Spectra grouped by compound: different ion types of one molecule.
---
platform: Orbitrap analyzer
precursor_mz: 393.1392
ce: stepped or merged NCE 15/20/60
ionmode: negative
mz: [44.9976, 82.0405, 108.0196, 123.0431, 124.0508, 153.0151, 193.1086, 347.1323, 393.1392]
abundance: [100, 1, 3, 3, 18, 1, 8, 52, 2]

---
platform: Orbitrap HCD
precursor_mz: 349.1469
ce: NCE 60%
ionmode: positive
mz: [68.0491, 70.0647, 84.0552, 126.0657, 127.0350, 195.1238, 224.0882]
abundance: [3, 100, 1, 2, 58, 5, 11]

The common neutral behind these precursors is 348.1410 from 393.1392 as [M+HCOO]-, 348.1396 from 349.1469 as [M+H]+.
Formula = C17H18F2N4O2
Fragments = from the [M+HCOO]- precursor, 193.1086 C9H13N4O-, 124.0508 C5H6N3O-, 123.0431 C5H5N3O-
Smiles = CC(=O)Nc1cnn(C2CCN(C(=O)Cc3ccc(F)cc3F)C2)c1
